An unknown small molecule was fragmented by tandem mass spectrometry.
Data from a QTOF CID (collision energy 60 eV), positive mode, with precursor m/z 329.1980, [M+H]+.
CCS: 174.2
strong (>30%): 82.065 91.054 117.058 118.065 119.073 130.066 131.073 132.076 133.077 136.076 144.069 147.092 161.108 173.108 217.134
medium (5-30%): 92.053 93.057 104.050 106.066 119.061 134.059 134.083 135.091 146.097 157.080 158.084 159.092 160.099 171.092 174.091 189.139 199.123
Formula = C18H24N4O2
Smiles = CC(C)c1noc(C(C)Nc2cccc(N3CCCCC3=O)c2)n1
Name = 1-[3-({1-[3-(propan-2-yl)-1,2,4-oxadiazol-5-yl]ethyl}amino)phenyl]piperidin-2-one
